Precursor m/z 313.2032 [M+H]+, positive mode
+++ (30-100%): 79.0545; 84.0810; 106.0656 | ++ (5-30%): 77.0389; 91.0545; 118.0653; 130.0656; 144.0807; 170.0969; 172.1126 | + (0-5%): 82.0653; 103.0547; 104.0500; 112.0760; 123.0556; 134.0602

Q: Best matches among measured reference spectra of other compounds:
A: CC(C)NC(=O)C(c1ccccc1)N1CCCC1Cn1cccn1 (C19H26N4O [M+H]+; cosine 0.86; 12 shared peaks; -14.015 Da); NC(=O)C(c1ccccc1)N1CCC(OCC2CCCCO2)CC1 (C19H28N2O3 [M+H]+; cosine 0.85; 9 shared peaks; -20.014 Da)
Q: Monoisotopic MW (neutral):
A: 312.1950
Q: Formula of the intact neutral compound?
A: C18H24N4O
Q: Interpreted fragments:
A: 106.0656 C7H8N+, 84.0810 C5H10N+, 79.0545 C6H7+
Q: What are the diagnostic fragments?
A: 91.0545 = benzyl/tropylium; 77.0389 = phenyl
Q: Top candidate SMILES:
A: Cc1cc(C)n(CC2CCCN2C(C(N)=O)c2ccccc2)n1
Q: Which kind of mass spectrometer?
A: Bruker timsTOF Pro 2
Q: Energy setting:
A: 60 eV
Q: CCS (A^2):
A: 170.8
